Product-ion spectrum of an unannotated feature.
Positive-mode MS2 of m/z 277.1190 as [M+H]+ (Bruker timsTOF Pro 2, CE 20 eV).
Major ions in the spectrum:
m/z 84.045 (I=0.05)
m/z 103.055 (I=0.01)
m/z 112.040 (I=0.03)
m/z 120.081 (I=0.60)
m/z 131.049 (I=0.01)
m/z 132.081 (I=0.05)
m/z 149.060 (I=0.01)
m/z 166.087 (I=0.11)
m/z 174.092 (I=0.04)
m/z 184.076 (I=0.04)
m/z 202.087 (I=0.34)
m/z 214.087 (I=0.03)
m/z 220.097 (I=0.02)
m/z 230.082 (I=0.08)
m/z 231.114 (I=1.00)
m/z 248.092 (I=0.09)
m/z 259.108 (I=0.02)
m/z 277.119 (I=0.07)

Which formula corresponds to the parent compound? C14H16N2O4
Suggested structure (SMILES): O=C1CC(C(=O)NC(Cc2ccccc2)C(=O)O)CN1
